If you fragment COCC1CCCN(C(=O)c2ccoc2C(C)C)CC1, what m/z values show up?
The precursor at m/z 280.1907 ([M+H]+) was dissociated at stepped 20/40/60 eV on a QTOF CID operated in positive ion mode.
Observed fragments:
79.055(0.06) C6H7+
81.070(0.06) C6H9+
91.055(0.03) C7H7+
94.042(0.04) C6H6O+
109.065(0.04) C7H9O+
122.037(0.03) C7H6O2+
137.060(1.00) C8H9O2+
280.191(0.19) C16H26NO3+
CCS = 165.2
